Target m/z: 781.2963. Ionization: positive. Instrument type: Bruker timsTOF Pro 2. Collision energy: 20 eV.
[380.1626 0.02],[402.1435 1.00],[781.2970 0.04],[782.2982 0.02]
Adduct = [2M+Na]+
Neutral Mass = 379.1532
Formula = C21H21N3O4
Precursor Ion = C42H42N6NaO8+
Fragments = 402.1435 C21H21N3NaO4+
